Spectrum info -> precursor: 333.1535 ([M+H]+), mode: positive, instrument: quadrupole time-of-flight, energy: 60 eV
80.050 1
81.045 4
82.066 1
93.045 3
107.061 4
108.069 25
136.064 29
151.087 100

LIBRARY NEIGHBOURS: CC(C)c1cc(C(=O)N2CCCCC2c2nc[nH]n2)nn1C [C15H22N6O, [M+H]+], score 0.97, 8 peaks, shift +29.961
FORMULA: C14H19F3N4O2
GROUPS: amide, pyrrolidine, pyrazole, trifluoromethyl
SMILES: CC(C)c1cc(C(=O)N2CC(C(N)=O)C(C(F)(F)F)C2)nn1C
